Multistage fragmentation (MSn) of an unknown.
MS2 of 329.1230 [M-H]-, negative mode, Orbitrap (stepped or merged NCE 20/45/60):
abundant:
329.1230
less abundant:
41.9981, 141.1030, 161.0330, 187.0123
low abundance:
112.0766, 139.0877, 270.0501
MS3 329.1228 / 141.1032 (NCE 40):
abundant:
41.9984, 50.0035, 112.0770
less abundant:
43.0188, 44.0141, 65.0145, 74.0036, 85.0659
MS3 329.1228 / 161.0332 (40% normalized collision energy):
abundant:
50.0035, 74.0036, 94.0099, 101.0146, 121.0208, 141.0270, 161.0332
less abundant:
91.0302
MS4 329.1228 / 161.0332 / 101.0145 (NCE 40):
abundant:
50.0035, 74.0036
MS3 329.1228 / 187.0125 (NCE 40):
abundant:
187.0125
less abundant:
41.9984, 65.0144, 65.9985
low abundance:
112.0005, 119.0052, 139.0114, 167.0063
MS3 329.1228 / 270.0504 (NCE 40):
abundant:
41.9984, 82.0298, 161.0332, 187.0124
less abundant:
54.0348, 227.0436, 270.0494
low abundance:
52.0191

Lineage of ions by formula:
C14H16F3N4O2-, minus C7H3F3N2O gives C7H13N2O-
C14H16F3N4O2-, minus C8H12N2O2 gives C6H4F3N2-, minus F3H3 gives C6HN2-
C14H16F3N4O2-, minus C7H14N2O gives C7H2F3N2O-
C14H16F3N4O2-, minus C3H9N gives C11H7F3N3O2-
Formula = C14H17F3N4O2
Smiles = CC(C)C1C(=O)NCCN1C(=O)Nc1ccc(C(F)(F)F)nc1
